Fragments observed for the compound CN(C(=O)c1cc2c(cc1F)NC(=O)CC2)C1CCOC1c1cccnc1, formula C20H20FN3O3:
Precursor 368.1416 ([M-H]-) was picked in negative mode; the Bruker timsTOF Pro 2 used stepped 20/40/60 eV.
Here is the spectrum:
Mass,Relative intensity
126.033,0.03
136.056,0.07
156.067,0.03
163.043,0.30
164.052,0.03
192.048,0.03
203.060,0.03
205.049,0.03
259.085,0.04
368.142,1.00
Collision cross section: 190.5
